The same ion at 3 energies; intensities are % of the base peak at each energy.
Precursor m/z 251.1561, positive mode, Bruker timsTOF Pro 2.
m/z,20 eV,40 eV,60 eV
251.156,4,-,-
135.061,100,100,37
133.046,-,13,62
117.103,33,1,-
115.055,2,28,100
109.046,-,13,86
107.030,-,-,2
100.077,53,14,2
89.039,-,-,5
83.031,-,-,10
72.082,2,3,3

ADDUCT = [M+H]+
FRAGMENTS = 135.061 C9H8F+, 133.046 C9H6F+, 117.103 C5H13N2O+, 109.046 C7H6F+, 100.077 C5H10NO+
FORMULA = C14H19FN2O
SMILES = CC(C)(CNC1CCc2ccc(F)cc21)C(N)=O
